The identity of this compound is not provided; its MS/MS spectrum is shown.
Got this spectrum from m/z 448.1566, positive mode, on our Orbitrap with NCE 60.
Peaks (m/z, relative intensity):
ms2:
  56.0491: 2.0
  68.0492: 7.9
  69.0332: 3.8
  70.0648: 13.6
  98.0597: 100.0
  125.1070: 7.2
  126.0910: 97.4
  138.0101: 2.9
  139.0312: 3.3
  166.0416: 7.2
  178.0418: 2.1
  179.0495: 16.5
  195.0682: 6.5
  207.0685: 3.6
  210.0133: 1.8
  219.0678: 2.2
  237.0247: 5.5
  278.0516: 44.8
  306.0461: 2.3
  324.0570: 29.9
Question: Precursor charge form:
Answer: [M+H]+
Question: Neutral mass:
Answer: 447.1496
Question: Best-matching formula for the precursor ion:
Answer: C21H27ClN5O2S+
Question: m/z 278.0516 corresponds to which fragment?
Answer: C13H13ClN3S+
Question: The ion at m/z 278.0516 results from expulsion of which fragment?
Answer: C8H14N2O2
Question: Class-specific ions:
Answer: 70.0648 = pyrrolinium (proline/pyrrolidine immonium)
Question: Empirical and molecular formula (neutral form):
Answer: C21H26ClN5O2S
Question: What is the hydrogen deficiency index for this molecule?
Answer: 11
Question: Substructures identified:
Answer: amide, lactam, aniline nitrogen, benzene ring, piperazine, thiazole, aryl chloride
Question: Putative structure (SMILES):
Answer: C1(=O)CCCN1CCCNC(=O)c1csc(N2CCN(c3ccc(Cl)cc3)CC2)n1
